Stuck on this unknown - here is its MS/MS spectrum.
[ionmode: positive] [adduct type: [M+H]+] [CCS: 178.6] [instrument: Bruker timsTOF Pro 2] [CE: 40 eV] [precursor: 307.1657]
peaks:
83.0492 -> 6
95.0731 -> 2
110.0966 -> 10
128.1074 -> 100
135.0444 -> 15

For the [M+H]+ case the neutral comes to 307.1657 - 1.0073 = 306.1584 Da.
The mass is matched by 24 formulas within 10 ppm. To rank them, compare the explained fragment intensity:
C16H22N2O4 +1.5 ppm, 100%
C14H19FN6O -6.6 ppm, 100%
C16H23ClN4 -8.8 ppm, 100%
NOTE: C16H22N2O4 and C16H23ClN4 tie on coverage -> reporting C16H22N2O4 (+1.5 ppm, RDBE 7)
Breaking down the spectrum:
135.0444 C8H7O2+, loss of C8H16N2O2
128.1074 C7H14NO+, loss of C9H9NO3
110.0966 C7H12N+, loss of C9H11NO4
83.0492 C5H7O+, loss of C11H16N2O3
Substructures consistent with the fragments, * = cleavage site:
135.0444 *Cc1cccc2c1OCO2
128.1074 *CN1CCC(CO)CC1
110.0966 *CC1CCN(C*)CC1
The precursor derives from N-[(1,3-dioxaindan-4-yl)methyl]-2-[4-(hydroxymethyl)piperidin-1-yl]acetamide (C16H22N2O4), SMILES O=C(CN1CCC(CO)CC1)NCc1cccc2c1OCO2.
